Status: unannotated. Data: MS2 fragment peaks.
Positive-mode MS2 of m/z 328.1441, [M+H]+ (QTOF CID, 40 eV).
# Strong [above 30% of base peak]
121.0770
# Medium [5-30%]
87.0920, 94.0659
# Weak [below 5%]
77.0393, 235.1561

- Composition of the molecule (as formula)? C13H21N5O3S
- Can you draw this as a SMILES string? CNS(=O)(=O)N1CCN(C(=O)C2CCc3cn[nH]c3C2)CC1
